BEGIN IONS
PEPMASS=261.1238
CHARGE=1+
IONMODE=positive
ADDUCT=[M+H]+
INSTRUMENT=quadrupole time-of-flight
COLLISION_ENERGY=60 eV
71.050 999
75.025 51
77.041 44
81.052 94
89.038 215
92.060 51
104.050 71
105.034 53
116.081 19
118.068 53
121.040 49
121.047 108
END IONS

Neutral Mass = 260.1161
Formula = C14H16N2O3
Fragments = 105.034 C7H5O+, 89.038 C7H5+, 71.050 C4H7O+
Diagnostic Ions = 77.041 = phenyl
Rdbe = 8
Smiles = COCc1cccc(-c2noc(C3CCCO3)n2)c1
Name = 3-[3-(methoxymethyl)phenyl]-5-(oxolan-2-yl)-1,2,4-oxadiazole
